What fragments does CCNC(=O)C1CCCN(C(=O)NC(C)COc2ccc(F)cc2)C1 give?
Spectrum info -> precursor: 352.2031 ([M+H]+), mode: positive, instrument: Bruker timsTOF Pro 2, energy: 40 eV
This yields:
72.0443[3] / 84.0809[100] / 94.0651[2] / 110.0605[4] / 112.0760[41] / 128.1077[9] / 137.0712[4] / 139.1232[9] / 155.1184[16] / 157.1342[15] / 183.1135[14] / 195.1130[8]
CCS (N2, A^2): 183.0
